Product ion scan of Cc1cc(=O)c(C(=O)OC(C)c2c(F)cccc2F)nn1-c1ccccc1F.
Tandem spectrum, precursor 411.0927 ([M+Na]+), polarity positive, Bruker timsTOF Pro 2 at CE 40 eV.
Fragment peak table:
{75.0251, 6} {101.0405, 5} {102.0440, 10} {121.0449, 18} [C8H6F+] {121.0484, 5} {125.0580, 5} {141.0500, 100} [C8H7F2+] {141.0610, 17} {149.0347, 5} [C7H5N2O2+] {175.0437, 4} {178.0740, 4} {189.0483, 3} {227.0581, 18} {271.0454, 14} {271.0579, 4} {271.0888, 3} {272.0377, 3} {297.0754, 5} {299.0825, 5} {299.1046, 4}
CCS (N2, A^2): 196.5
